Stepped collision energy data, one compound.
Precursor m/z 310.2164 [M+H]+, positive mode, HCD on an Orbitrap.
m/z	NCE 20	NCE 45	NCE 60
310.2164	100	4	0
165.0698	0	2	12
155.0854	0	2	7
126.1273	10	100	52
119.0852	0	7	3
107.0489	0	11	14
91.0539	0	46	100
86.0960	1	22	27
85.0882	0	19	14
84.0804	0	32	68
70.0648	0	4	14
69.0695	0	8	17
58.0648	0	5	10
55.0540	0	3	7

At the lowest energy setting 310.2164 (C21H28NO+) is the base peak; at the highest, 91.0539 (C7H7+) is.
Fragments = 165.0698 C13H9+; 126.1273 C8H16N+; 107.0489 C7H7O+; 91.0539 C7H7+; 86.0960 C5H12N+; 85.0882 C5H11N+; 84.0804 C5H10N+; 70.0648 C4H8N+
Formula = C21H27NO
Smiles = CC(COc1ccccc1Cc1ccccc1)N1CCCCC1
Name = Benproperine
